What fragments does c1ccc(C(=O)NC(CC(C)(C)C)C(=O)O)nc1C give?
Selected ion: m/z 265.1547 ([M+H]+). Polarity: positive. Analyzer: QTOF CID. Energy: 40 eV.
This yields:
92.050=100 = C6H6N+,110.061=4 = C6H8NO+,119.061=2 = C7H7N2+,120.046=18 = C7H6NO+,163.088=8 = C9H11N2O+
